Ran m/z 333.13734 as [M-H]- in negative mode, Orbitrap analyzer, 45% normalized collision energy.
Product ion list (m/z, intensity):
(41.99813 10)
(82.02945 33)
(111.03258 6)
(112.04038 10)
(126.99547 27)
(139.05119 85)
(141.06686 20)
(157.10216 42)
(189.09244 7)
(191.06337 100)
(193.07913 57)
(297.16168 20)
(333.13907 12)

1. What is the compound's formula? C18H23ClN2O2
2. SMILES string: C1CCC(CNC(=O)C2CCC(=O)N2)(c2ccc(Cl)cc2)CC1
